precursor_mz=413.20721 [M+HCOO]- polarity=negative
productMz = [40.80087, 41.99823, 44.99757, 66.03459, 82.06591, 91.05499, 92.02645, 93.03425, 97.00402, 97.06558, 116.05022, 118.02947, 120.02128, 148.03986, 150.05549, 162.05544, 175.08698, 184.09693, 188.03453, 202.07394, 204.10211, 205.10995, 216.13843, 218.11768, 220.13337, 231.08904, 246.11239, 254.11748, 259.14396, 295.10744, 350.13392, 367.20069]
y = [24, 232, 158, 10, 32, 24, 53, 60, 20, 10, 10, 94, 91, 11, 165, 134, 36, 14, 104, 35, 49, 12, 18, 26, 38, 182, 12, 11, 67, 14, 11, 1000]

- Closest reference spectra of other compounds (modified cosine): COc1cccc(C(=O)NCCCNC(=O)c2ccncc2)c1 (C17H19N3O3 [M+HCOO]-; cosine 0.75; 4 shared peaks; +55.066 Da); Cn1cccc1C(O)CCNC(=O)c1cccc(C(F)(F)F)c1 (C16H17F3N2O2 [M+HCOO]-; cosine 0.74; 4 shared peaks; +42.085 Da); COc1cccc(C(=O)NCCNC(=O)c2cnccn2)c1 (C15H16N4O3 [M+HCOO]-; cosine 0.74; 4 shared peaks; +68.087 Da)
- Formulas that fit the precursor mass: C17H29ClN6O (-0.4 ppm), C22H28N2O3 (-2.7 ppm), C16H33ClN2O5 (+3.3 ppm); 21 CHNOPSFCl formulas within 5 ppm
- Best-fit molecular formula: C22H28N2O3
- What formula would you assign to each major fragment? 367.20069 C22H27N2O3-, 231.08904 C13H13NO3-, 41.99823 CNO-
- What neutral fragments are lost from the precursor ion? CH2O2 (formic acid from the adduct) to 367.20069
- Elucidated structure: COc1ccc(C(=O)NC(CC(C)C)C(=O)NCc2ccc(C)cc2)cc1
- Instrument: Orbitrap ID-X, MSn scans merged into one pseudo-MS2
- Which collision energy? NCE 15/20/40/60 merged
